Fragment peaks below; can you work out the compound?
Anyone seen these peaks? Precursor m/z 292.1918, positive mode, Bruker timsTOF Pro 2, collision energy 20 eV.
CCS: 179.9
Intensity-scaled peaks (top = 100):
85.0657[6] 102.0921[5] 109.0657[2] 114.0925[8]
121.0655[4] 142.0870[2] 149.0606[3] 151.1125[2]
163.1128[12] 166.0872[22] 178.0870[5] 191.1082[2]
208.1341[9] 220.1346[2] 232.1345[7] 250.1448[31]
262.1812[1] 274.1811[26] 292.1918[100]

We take [M+H]+, so the intact neutral weighs 292.1918 - 1.0073 = 291.1845 Da.
My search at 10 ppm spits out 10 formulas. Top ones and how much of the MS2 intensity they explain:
C10H25N7OS +1.4 ppm, 85%
C17H25NO3 +3.7 ppm, 100%
C12H26ClN5O +6.6 ppm, 85%
C11H26N5O2P +7.3 ppm, 68%
C10H22FN7O2 +9.0 ppm, 56%
Scoring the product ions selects C17H25NO3 (mass error +3.7 ppm, RDBE 6).
Peak-by-peak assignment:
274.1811 C17H24NO2+, loss of water (H2O)
250.1448 C14H20NO3+, loss of propene (C3H6)
232.1345 C14H18NO2+, loss of C3H8O
208.1341 C12H18NO2+, loss of C5H8O
166.0872 C9H12NO2+, loss of C8H14O
163.1128 C11H15O+, loss of C6H11NO2
114.0925 C6H12NO+, loss of C11H14O2
Note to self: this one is Cc1cc(OCC(=O)NCC2CCCO2)ccc1C(C)C, C17H25NO3.
